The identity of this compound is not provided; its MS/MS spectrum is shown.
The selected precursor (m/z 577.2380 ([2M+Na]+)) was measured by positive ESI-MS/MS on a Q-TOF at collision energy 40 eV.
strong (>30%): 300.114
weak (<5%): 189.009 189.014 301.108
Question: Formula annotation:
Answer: C14H19N3OS
Question: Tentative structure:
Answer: CSc1ccc(NC(=O)N2CC3C(C2)C3(C)C)nc1
Question: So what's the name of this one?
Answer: 6,6-dimethyl-N-[5-(methylsulfanyl)pyridin-2-yl]-3-azabicyclo[3.1.0]hexane-3-carboxamide
